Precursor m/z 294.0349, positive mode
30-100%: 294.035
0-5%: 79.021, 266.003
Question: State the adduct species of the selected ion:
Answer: [M+Na]+
Question: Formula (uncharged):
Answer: C12H8F3NO3
Question: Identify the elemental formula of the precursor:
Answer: C12H8F3NNaO3+
Question: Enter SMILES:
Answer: CCOC(=O)c1c[nH]c2c(F)c(F)c(F)cc2c1=O
Question: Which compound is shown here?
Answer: ethyl 6,7,8-trifluoro-4-hydroxyquinoline-3-carboxylate
Question: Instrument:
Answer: Orbitrap ID-X
Question: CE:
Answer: NCE 20%
